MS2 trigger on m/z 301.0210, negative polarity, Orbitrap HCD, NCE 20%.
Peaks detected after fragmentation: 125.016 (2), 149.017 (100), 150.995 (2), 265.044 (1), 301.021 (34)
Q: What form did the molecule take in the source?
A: [M-H]-
Q: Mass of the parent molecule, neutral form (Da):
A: 302.0281
Q: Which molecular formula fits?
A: C15H11ClN2OS
Q: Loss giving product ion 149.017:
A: C8H5ClO
Q: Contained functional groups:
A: amide, benzene ring, thiazole, aryl chloride
Q: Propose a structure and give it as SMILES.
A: O=C(Cc1ccccc1Cl)Nc1nc2ccccc2s1
Q: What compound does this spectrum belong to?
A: N-(1,3-benzothiazol-2-yl)-2-(2-chlorophenyl)acetamide
